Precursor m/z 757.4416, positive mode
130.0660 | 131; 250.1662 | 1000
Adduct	[2M+H]+
Formula	C21H26N6O
Fragments	250.1662 C12H20N5O+; 130.0660 C9H8N+
Smiles	CNC(=O)c1nc(C)c(C)c(N2CCC(NCc3ccc4[nH]ccc4c3)C2)n1
Instrument	Bruker timsTOF Pro 2
Collision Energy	60 eV
Ccs	267.7
